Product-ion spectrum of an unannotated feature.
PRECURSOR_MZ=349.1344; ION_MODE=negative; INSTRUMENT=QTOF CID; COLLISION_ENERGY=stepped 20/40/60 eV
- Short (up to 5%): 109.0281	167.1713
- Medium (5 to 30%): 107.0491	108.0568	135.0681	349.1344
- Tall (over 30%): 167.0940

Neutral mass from [M-H]-: 349.1344 + 1.0073 = 350.1417 Da.
Accurate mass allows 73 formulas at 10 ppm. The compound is C16H22N4O3S (+1.2 ppm, 8 rings plus double bonds).
Going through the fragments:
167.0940 C7H11N4O-, loss of C9H10O2S
135.0681 C6H7N4-, loss of C10H14O3S
108.0568 C5H6N3-, loss of C11H15NO3S
Bond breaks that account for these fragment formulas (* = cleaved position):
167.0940 *N1CC(OC)C(c2c[nH]nn2)C1
135.0681 *C1CN(*)CC1c1c[nH]nn1
Everything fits C1(c2c[nH]nn2)CN(S(=O)(=O)Cc2c(C)cccc2C)CC1OC, a C16H22N4O3S molecule.
